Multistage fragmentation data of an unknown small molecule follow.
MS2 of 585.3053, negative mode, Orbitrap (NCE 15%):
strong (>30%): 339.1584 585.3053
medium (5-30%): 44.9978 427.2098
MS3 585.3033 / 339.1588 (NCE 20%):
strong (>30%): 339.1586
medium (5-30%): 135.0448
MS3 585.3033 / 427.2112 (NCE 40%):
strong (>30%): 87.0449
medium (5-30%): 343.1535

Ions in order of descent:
C33H45O9-, minus C12H22O5 gives C21H23O4-
C33H45O9-, minus C8H14O3 gives C25H31O6-
{"adduct": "[M+HCOO]-", "formula": "C32H44O7", "class": "Lipids and lipid-like molecules > Steroids and steroid derivatives > Pregnane steroids", "smiles": "C1(=O)C=CC2(C)C(=C1)CCC1C2C(O)CC2(C)C1CC1OC(C3CCCCC3)OC12C(=O)COC(=O)C(C)C", "name": "Ciclesonide"}
